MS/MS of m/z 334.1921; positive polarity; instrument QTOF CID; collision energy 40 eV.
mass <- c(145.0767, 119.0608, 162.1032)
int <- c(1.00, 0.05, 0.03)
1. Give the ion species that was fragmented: [M+H]+
2. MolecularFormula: C21H23N3O
3. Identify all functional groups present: amide, benzene ring, pyridine, imidazole
4. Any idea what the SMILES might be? Cc1ccn2cc(CNC(=O)Cc3ccc4c(c3)CCCC4)nc2c1
